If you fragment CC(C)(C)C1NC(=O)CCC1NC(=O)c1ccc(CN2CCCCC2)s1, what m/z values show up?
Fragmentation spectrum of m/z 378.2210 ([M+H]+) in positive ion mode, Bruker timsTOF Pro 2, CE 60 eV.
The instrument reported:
#1 139.0510 = 0.06 = C6H7N2O2+
#2 125.0063 = 0.33 = C6H5OS+
#3 113.0715 = 0.07 = C5H9N2O+
#4 112.0224 = 0.08 = C5H6NS+
#5 99.0270 = 0.08 = C5H7S+
#6 98.0971 = 0.05 = C6H12N+
#7 97.0114 = 1.00 = C5H5S+
#8 86.0974 = 0.04 = C5H12N+
Ion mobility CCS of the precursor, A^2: 187.8
